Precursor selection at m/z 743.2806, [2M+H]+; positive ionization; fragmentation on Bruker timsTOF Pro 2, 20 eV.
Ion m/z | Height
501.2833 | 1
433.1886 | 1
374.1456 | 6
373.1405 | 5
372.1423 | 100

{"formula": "C20H21NO6", "precursor_ion": "C40H43N2O12+", "fragments": "372.1423 C20H22NO6+", "rdbe": "11"}
